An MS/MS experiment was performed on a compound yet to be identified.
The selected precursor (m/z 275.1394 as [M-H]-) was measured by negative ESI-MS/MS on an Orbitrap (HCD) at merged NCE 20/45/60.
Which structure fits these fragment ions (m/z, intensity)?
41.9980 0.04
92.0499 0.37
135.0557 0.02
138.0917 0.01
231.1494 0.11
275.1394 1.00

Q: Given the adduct [M-H]-, what is the neutral mass? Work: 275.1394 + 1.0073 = 276.1467 Da.
Candidates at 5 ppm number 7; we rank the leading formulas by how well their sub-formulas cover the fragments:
C9H21N6O2P +1.1 ppm, 100%
C15H20N2O3 -2.6 ppm, 100%
C8H17FN8O2 +3.0 ppm, 81%
C10H21ClN6O +0.5 ppm, 76%
C13H22F2N2S -1.8 ppm, 66%
Parsimony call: C15H20N2O3 (-2.6 ppm, RDBE 7) beats C9H21N6O2P, which covers the fragments equally but needs more heteroatom kinds.
The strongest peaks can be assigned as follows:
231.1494 C14H19N2O-, loss of carbon dioxide (CO2)
92.0499 C6H6N-, loss of C9H13NO3
41.9980 CNO-, loss of C14H19NO2; cyanate
Parts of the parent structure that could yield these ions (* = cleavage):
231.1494 *CCC1CCN(C(=O)c2ccnc(C)c2)CC1
92.0499 *c1ccnc(C)c1
Verdict: Cc1cc(C(=O)N2CCC(CCC(=O)O)CC2)ccn1 (formula C15H20N2O3).
